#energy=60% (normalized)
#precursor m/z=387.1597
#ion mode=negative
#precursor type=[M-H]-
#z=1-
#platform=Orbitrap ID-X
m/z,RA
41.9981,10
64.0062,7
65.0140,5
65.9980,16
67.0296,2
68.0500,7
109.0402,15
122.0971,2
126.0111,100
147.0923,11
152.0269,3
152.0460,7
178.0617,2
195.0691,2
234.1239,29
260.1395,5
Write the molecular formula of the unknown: C20H25ClN4O2
What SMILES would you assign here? O=c1cc(N2CCN(c3cccc(Cl)c3)CC2)[nH]c(=O)n1C1CCCCC1
